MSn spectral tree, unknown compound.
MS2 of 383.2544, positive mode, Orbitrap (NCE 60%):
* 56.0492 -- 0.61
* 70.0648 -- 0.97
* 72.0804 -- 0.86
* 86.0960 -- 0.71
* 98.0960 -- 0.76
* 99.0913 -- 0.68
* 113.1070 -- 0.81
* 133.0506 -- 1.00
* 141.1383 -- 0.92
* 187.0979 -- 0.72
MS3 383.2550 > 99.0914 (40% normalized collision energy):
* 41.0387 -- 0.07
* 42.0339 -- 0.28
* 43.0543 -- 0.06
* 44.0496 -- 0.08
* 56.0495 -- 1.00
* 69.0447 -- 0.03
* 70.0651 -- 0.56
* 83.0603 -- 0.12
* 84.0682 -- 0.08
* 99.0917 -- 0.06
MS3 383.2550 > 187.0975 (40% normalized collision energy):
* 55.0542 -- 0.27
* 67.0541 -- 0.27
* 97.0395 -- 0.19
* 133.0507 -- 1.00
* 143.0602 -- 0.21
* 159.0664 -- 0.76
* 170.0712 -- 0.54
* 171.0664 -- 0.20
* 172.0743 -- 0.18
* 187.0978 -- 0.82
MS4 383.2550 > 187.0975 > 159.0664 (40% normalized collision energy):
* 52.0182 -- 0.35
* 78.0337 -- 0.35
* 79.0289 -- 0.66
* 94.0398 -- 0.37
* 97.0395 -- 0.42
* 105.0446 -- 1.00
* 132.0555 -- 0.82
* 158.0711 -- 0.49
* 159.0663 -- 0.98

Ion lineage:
C21H31N6O+ -(C16H20N4O)-> C5H11N2+
C21H31N6O+ -(C11H20N2O)-> C10H11N4+ -(C2H4)-> C8H7N4+
Ionization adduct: [M+H]+. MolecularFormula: C21H30N6O. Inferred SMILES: CC(C)N1CCN(CC#CCOC2CCN(c3nccnc3C#N)CC2)CC1.
